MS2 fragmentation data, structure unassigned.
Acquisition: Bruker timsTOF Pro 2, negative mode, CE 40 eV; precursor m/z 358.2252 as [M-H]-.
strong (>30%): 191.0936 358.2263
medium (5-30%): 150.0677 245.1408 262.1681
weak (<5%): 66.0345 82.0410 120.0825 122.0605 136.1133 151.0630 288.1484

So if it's [M-H]-, the molecule itself is 358.2252 + 1.0073 = 359.2325 Da.
Formula: C19H29N5O2, +1.0 ppm, RDBE 8 (one of 19 candidates at 10 ppm).
The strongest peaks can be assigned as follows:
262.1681 C13H20N5O-, loss of C6H8O
245.1408 C13H17N4O-, loss of C6H11NO
191.0936 C9H11N4O-, loss of C10H17NO
150.0677 C7H8N3O-, loss of C12H20N2O
122.0605 C7H8NO-, loss of C12H20N4O
Answer: C19H29N5O2, Cc1n[nH]nc1C(=O)N1CCCC2C(NC(=O)CC3(C)CC3)C(C)(C)C21
Stereoisomers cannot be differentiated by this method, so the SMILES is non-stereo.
